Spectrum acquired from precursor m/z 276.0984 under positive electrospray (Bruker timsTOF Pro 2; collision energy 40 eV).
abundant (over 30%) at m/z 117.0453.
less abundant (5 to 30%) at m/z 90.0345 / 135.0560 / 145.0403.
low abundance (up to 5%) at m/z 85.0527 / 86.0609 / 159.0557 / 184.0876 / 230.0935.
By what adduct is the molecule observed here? [M+H]+. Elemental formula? C13H13N3O4. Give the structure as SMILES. Cc1nc(C(=O)N2CCOCC2C(=O)O)ccc1C#N.
